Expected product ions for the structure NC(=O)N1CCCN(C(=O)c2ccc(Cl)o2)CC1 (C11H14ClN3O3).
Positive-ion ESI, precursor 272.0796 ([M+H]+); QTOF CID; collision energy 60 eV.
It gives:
128.9741 1000 C5H2ClO2+ / 72.9847 418 C3H2Cl+ / 100.9796 125 C4H2ClO+
Ion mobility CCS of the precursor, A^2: 155.2
